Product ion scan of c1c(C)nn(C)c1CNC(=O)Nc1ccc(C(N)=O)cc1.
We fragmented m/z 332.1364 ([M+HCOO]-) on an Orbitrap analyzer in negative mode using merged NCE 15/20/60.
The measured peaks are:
41.9981 | 3; 44.9977 | 3; 92.0500 | 52; 117.0453 | 7; 135.0559 | 100; 286.1311 | 83
